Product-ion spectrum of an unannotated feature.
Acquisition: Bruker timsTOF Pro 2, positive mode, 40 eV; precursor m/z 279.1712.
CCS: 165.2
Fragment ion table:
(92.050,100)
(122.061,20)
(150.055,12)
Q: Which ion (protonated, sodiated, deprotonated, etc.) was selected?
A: [M+H]+
Q: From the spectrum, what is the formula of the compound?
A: C15H22N2O3
Q: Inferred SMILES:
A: COc1cc(C)cnc1C(=O)N1CCC(OC(C)C)C1
